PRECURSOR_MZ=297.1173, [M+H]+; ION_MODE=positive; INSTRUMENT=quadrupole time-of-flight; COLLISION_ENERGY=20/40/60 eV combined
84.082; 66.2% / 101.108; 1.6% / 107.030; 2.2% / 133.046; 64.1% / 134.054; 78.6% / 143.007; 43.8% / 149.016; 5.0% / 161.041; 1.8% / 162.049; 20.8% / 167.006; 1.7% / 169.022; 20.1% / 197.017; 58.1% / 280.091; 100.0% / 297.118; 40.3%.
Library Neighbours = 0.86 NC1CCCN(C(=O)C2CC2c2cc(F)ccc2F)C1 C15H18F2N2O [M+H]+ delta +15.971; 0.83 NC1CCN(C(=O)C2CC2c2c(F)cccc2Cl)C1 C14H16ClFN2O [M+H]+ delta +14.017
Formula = C15H18ClFN2O
Fragments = 280.091 C15H16ClFNO+; 197.017 C10H7ClFO+; 134.054 C9H7F+; 133.046 C9H6F+; 84.082 C5H10N+
Diagnostic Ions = 84.082 = tetrahydropyridinium (piperidine type)
Smiles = NC1CCCN(C(=O)C2CC2c2c(F)cccc2Cl)C1
